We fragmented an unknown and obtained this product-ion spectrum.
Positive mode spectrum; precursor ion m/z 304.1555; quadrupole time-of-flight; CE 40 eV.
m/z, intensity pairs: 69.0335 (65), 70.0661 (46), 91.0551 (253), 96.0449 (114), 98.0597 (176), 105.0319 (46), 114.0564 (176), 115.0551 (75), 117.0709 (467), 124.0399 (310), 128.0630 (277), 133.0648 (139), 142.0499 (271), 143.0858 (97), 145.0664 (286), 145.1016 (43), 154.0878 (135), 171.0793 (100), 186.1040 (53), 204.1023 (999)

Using [M+H]+, the arithmetic 304.1555 - 1.0073 gives 303.1482 Da for M.
24 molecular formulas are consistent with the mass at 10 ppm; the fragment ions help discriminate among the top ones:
C10H21N7O2S +1.6 ppm, 79%
C17H21NO4 +3.8 ppm, 99%
C11H22N5O3P +7.2 ppm, 89%
C10H18FN7O3 +8.9 ppm, 100%
Coverage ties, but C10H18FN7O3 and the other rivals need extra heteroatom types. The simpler C17H21NO4 is right (+3.8 ppm; RDBE 8).
Assign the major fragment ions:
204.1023 C12H14NO2+, loss of C5H8O2
145.0664 C10H9O+, loss of C7H13NO3
128.0630 C10H8+, loss of C7H14NO4
124.0399 C6H6NO2+, loss of C11H16O2
117.0709 C9H9+, loss of C8H13NO4
Everything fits 1-(2-phenyloxane-3-carbonyl)pyrrolidine-3-carboxylic acid, C17H21NO4, SMILES O=C(O)C1CCN(C(=O)C2CCCOC2c2ccccc2)C1.
